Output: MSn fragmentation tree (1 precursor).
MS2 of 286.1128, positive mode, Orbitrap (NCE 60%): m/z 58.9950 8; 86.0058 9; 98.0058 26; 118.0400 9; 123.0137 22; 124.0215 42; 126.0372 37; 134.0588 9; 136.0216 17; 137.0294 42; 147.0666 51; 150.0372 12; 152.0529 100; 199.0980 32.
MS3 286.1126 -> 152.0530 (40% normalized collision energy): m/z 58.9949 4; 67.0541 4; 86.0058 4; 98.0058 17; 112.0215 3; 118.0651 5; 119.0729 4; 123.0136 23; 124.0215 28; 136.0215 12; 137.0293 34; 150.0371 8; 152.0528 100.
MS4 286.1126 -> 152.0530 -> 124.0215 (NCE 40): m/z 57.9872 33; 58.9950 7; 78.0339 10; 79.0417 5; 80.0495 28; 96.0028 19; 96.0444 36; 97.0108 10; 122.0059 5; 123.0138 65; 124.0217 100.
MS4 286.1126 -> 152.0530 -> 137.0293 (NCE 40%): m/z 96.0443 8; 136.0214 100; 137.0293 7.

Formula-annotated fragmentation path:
C14H16N5S+ -(C6H6N4)-> C8H10NS+ -(C2H4)-> C6H6NS+
C14H16N5S+ -(C6H6N4)-> C8H10NS+ -(CH3)-> C7H7NS+
Adduct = [M+H]+
Formula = C14H15N5S
Smiles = c1csc(C2CCN(c3ncnc4[nH]ccc34)CC2)n1
